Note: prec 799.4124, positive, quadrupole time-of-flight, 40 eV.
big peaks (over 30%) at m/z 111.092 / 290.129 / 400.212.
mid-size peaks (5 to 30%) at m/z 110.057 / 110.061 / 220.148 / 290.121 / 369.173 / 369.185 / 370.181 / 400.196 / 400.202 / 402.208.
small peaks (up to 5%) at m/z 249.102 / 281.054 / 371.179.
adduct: [2M+H]+
formula: C19H25N7O3
smiles: CN1C(=O)CC(CNc2c(C#N)c(=O)n(C)c(=O)n2C)C1c1c(C)nn(C)c1C
